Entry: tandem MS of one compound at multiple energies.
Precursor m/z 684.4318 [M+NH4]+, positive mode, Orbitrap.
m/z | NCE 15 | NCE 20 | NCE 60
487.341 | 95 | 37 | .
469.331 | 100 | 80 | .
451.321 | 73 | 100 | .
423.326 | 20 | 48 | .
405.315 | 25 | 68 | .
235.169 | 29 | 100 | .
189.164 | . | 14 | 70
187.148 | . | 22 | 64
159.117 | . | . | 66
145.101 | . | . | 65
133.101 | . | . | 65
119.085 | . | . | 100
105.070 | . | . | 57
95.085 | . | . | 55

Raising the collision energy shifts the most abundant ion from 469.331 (C30H45O4+) to 119.085 (C9H11+).
- Assign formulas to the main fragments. 487.341 C30H47O5+; 469.331 C30H45O4+; 451.321 C30H43O3+; 423.326 C29H43O2+; 405.315 C29H41O+; 235.169 C15H23O2+; 189.164 C14H21+; 187.148 C14H19+
- Provide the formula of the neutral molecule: C36H58O11
- In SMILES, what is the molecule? CC1(C)CCC2(C(=O)O)CCC3(C)C(=CCC4C5(C)CC(O)C(OC6OC(CO)C(O)C(O)C6O)C(C)(CO)C5C(O)CC43C)C2C1
- State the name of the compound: 3-(Hexopyranosyloxy)-2,6,23-trihydroxyolean-12-en-28-oic acid
